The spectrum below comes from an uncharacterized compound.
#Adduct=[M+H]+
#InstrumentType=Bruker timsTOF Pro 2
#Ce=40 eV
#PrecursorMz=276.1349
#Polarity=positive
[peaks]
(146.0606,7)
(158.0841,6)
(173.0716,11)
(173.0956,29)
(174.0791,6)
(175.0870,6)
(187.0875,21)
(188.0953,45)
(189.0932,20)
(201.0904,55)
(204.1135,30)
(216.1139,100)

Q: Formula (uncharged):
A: C14H17N3O3
Q: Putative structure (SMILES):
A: O(C)c1cccc(-c2cc(NC(=O)COC)n(C)n2)c1
